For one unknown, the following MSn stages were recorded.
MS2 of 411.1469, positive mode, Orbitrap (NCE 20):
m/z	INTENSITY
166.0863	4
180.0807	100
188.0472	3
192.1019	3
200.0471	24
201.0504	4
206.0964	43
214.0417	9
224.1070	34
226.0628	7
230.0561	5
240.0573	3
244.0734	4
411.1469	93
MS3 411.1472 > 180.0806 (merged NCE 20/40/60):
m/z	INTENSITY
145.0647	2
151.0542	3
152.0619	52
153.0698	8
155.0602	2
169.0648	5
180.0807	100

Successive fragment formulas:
C23H24ClN2O3+ -(C10H14ClNO3)-> C13H10N+
How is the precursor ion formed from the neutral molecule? [M+H]+. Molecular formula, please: C23H23ClN2O3. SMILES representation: COc1cc(NCC(O)Cn2c3ccccc3c3ccccc32)c(OC)cc1Cl.
